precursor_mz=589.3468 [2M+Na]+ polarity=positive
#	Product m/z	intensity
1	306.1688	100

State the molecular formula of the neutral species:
C15H25NO4
Instrument:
Bruker timsTOF Pro 2
Energy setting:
20 eV
Collision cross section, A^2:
244.5
